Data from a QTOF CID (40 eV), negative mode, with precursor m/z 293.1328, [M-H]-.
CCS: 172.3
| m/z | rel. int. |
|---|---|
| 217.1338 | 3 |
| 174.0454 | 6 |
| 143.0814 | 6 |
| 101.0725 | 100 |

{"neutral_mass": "294.1402", "candidate_formulas": "C15H22N2O2S (-0.4 ppm), C8H19FN8OS (+4.8 ppm), C16H23O3P (+5.4 ppm), C15H19FN2O3 (+7.2 ppm); 25 CHNOPSFCl formulas within 10 ppm", "formula": "C15H22N2O2S", "smiles": "CC(=O)NCCNC(=O)CSCc1cc(C)ccc1C"}
